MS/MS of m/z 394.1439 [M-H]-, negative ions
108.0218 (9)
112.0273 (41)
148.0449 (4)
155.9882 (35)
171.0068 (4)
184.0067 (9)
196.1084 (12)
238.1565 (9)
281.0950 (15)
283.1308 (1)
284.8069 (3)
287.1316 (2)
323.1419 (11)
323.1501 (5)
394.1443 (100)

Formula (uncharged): C18H25N3O5S. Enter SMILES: CCCOc1ccc(S(=O)(=O)N2CCC(C3(C)NC(=O)NC3=O)CC2)cc1. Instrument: Bruker timsTOF Pro 2. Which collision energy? 40 eV. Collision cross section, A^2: 206.3.
